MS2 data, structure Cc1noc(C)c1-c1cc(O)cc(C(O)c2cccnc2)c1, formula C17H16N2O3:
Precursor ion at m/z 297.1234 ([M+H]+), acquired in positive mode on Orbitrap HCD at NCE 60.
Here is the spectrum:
over 30%: 80.0494 [C5H6N+]. 5 to 30%: 267.0768 [C15H11N2O3+] 235.0869 [C15H11N2O+] 210.0917 191.0731 183.0681 [C12H9NO+] 182.0967 168.0809 [C12H10N+] 167.0731 [C12H9N+] 148.0758 [C9H10NO+] 121.0649 108.0444 [C6H6NO+] 93.0699 91.0542 [C7H7+] 53.0386 43.0179.
